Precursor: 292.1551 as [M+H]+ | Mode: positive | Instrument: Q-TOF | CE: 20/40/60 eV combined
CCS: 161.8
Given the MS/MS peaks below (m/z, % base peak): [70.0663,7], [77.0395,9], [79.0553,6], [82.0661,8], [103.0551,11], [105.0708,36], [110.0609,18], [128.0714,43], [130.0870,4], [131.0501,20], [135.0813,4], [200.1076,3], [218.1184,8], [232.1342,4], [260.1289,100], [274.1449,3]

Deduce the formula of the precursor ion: C16H22NO4+. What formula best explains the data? C16H21NO4. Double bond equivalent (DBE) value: 7. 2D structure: COCc1cccc(CC(=O)N2CCCC2CC(=O)O)c1.
